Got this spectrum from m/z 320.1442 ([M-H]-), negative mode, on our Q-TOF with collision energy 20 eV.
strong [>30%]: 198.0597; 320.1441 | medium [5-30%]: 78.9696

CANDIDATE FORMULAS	C16H20F5N (-0.4 ppm), C16H23N3O2S (+1.2 ppm), C12H23N3O7 (-6.6 ppm), C18H21F2NO2 (-8.0 ppm), C12H19N9S (+9.5 ppm); 32 CHNOPSFCl formulas within 10 ppm
FORMULA	C16H23N3O2S
FRAGMENTS	198.0597 C9H12NO2S-
SMILES	Cc1cc(C)c(S(=O)(=O)NCc2c(C)nn(C)c2C)c(C)c1
